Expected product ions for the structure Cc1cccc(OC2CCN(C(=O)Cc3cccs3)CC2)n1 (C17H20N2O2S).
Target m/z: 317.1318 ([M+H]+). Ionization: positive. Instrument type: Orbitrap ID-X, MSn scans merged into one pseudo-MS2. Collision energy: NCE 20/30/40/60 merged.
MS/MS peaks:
65.0385	61	C5H5+
67.0541	45	C5H7+
84.0805	50	C5H10N+
92.0494	35	C6H6N+
97.0105	39	C5H5S+
110.0599	100	C6H8NO+
138.0370	48	C7H8NS+
208.0790	90	C11H14NOS+
